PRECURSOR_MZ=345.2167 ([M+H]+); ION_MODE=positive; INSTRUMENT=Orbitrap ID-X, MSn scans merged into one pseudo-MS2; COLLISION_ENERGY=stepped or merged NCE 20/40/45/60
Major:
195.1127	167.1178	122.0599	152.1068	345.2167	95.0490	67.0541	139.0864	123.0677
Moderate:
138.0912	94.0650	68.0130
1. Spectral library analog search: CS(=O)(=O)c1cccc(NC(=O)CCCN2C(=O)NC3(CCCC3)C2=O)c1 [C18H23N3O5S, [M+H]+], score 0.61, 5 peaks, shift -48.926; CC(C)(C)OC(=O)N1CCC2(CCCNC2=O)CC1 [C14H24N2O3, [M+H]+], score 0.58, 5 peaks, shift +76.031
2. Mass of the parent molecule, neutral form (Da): 344.2100
3. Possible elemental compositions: C20H28N2O3 (-1.7 ppm), C11H30FN6O3P (-2.0 ppm), C17H29FN2O4 (-5.0 ppm); 15 CHNOPSFCl formulas within 5 ppm
4. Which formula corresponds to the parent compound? C20H28N2O3
5. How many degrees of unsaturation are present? 8
6. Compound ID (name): N'-[(1Z)-3,3-dimethyl-5-oxocyclohexylidene]-2-[5-methyl-2-(propan-2-yl)phenoxy]acetohydrazide
7. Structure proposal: C1(=O)CC(=NNC(=O)COc2cc(C)ccc2C(C)C)CC(C)(C)C1
